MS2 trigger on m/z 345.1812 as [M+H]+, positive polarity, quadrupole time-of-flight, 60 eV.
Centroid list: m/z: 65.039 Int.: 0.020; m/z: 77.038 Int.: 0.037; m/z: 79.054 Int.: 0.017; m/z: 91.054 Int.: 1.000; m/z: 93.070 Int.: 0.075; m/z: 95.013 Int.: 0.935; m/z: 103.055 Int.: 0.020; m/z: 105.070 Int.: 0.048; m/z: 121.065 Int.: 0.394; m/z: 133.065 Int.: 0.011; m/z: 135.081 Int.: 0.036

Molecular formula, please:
C19H24N2O4
Tentative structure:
COc1ccccc1CC(C)(C)NC(=O)C(C)NC(=O)c1ccoc1
